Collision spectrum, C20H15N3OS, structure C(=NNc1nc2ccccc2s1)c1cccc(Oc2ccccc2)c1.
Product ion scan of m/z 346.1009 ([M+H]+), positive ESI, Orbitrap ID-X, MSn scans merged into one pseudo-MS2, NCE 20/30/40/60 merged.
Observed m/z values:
51.0229:14 65.0385:26[C5H5+] 78.0337:14 93.0334:16[C6H5O+] 96.0028:25 105.0447:39[C6H5N2+] 108.0028:14 122.0058:16 123.0136:16 149.0168:80[C7H5N2S+] 150.0246:45[C7H6N2S+] 151.0324:10[C7H7N2S+] 152.0620:28[C12H8+] 153.0698:26[C12H9+] 198.0913:100[C13H12NO+] 346.1006:62[C20H16N3OS+]
